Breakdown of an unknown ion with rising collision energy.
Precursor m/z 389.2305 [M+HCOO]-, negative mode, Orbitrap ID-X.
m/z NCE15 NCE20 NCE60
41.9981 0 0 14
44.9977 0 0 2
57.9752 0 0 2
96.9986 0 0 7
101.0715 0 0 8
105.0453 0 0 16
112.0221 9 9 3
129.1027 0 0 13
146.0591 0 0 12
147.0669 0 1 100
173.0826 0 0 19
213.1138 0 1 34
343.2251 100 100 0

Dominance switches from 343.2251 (C18H27N6O-) to 147.0669 (C7H7N4-) across the collision energy range.
Question: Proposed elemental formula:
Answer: C18H28N6O
Question: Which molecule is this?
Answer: 2-(diethylamino)-N-{[3-({6-methyl-5H-pyrrolo[3,2-d]pyrimidin-4-yl}amino)cyclobutyl]methyl}acetamide
Question: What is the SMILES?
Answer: CCN(CC)CC(=O)NCC1CC(Nc2ncnc3cc(C)[nH]c23)C1
